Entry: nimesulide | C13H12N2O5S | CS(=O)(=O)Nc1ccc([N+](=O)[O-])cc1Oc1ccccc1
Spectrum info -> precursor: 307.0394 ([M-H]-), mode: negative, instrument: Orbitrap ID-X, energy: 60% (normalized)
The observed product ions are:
large (over 30%): [45.993 [NO2-],63.962 [O2S-],78.985 [CH3O2S-],122.024 [C6H4NO2-],142.066,170.061 [C11H8NO-]]
medium (5 to 30%): [69.034,197.048 [C12H7NO2-],198.055 [C12H8NO2-],227.045 [C12H7N2O3-],229.061 [C12H9N2O3-]]
